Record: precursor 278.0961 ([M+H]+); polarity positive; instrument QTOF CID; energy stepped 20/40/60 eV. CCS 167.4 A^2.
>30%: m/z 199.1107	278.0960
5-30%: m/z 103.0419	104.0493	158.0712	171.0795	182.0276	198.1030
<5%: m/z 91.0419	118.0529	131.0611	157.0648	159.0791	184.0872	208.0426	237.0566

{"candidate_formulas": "C21H11N (-1.2 ppm), C13H15N3O2S (+1.2 ppm), C15H16ClNO2 (+6.7 ppm); 32 CHNOPSFCl formulas within 10 ppm", "formula": "C13H15N3O2S", "name": "3-(3-methanesulfonylphenyl)-5H,6H,7H,8H-[1,2,4]triazolo[4,3-a]pyridine", "smiles": "C1CCc2nnc(-c3cccc(S(C)(=O)=O)c3)n2C1"}
